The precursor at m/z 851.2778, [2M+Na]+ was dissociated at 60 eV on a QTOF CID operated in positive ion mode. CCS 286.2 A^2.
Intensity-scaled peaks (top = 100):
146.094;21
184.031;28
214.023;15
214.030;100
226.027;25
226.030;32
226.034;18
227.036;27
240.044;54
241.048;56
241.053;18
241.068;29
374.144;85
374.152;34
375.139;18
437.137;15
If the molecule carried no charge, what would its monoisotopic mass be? 414.1436
What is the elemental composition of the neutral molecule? C22H26N2O2S2
Key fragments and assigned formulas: 226.030 C11H9NNaOS+, 214.030 C10H9NNaOS+
SMILES: CCN(CCNC(=O)c1sc2ccccc2c1CS(C)=O)c1ccccc1C
